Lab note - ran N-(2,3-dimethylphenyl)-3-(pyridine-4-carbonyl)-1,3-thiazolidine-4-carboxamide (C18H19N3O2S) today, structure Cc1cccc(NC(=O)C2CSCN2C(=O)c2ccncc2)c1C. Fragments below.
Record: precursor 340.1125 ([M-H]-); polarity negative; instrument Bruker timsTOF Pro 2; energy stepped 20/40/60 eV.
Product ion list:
strong (>30%): 206.0648 340.1130
medium (5-30%): 78.0359 84.9762 120.0822 147.0566 161.0364 165.0135 225.1030 294.1261
Ion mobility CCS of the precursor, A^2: 181.4
